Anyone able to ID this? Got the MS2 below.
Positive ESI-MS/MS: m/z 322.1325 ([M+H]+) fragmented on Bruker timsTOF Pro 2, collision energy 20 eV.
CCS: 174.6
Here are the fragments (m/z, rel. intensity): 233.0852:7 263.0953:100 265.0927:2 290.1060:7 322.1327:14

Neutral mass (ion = [M+H]+): 322.1325 - 1.0073 = 321.1252 Da.
Taking C16H20ClN3O2 from the 45 candidates at 10 ppm (+2.6 ppm error, RDBE 8).
Main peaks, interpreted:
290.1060 C15H17ClN3O+, loss of methanol (CH4O)
263.0953 C14H16ClN2O+, loss of C2H5NO
233.0852 C13H14ClN2+, loss of C3H7NO2
Fragments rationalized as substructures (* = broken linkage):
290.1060 *CC1(C(=O)NC)CCCN1Cc1ccc(Cl)cc1C#N
263.0953 *C1(COC)CCCN1Cc1ccc(Cl)cc1C#N
233.0852 *CC1(*)CCCN1Cc1ccc(Cl)cc1C#N
Annotation: CNC(=O)C1(COC)CCCN1Cc1ccc(Cl)cc1C#N, C16H20ClN3O2
